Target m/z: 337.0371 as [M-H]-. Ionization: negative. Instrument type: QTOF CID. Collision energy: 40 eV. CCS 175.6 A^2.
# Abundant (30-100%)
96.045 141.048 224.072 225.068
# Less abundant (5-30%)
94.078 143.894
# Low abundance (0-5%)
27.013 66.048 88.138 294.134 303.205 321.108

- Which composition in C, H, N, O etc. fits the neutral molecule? C13H11ClF4N2O2
- SMILES: NC(=O)C1CN(C(=O)c2ccc(Cl)c(F)c2)CC1C(F)(F)F
- Identified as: (3S,4S)-1-(4-chloro-3-fluorobenzoyl)-4-(trifluoromethyl)pyrrolidine-3-carboxamide
